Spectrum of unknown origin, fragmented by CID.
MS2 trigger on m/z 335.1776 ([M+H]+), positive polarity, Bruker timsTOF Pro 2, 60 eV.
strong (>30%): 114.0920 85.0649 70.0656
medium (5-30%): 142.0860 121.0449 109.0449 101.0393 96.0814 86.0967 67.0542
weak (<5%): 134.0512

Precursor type [M+H]+; M(neutral) = 335.1776 - 1.0073 = 334.1703 Da.
Of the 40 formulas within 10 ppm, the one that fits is C18H23FN2O3 (+3.2 ppm, RDBE 8).
With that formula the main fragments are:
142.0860 C7H12NO2+, loss of C11H12FNO
121.0449 C8H6F+, loss of C10H18N2O3
114.0920 C6H12NO+, loss of C12H12FNO2
109.0449 C7H6F+, loss of C11H18N2O3; fluorobenzyl
96.0814 C6H10N+, loss of C12H14FNO3
86.0967 C5H12N+, loss of C13H12FNO3
85.0649 C5H9O+, loss of C13H15FN2O2
70.0656 C4H8N+, loss of C14H16FNO3
67.0542 C5H7+, loss of C13H17FN2O3
Fragmentation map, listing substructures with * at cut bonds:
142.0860 *CN1CCCCC(O)C1=O
85.0649 *CCCCC(*)O
70.0656 *NCC1(*)CC1
The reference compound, O=C(CN1CCCCC(O)C1=O)NCC1(c2ccc(F)cc2)CC1, has the formula C18H23FN2O3.
